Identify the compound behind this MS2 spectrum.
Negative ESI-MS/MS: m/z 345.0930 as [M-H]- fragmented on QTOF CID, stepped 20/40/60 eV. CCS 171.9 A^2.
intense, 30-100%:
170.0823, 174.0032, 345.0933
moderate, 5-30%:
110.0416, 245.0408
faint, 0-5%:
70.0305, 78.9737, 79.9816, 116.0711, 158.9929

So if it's [M-H]-, the molecule itself is 345.0930 + 1.0073 = 346.1003 Da.
Mass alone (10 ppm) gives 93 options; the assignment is C14H19FN2O5S, error +1.2 ppm, RDBE 6.
Going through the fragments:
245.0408 C9H10FN2O3S-, loss of C5H8O2
174.0032 C6H5FNO2S-, loss of C8H13NO3
170.0823 C8H12NO3-, loss of C6H6FNO2S
116.0711 C5H10NO2-, loss of C9H8FNO3S
Observed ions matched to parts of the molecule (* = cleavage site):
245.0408 *NC(=O)CCNS(=O)(=O)c1ccc(F)cc1
174.0032 *NS(=O)(=O)c1ccc(F)cc1
170.0823 *CCC(=O)NC(C)C(C)C(=O)O
116.0711 *NC(C)C(C)C(=O)O
The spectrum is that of 3-[3-(4-fluorobenzenesulfonamido)propanamido]-2-methylbutanoic acid, C14H19FN2O5S, SMILES CC(NC(=O)CCNS(=O)(=O)c1ccc(F)cc1)C(C)C(=O)O.
